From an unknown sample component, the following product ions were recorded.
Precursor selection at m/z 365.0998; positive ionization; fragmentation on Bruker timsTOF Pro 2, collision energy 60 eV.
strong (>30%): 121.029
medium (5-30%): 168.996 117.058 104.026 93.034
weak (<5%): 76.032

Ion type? [M+H]+
Precursor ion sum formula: C17H21N2O3S2+
What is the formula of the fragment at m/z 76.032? C6H4+
What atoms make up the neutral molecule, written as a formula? C17H20N2O3S2
Functional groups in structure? amide; benzene ring; thiazole
Output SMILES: Cc1csc(N(C)C(=O)c2ccc(S(=O)(=O)C3CCCC3)cc2)n1
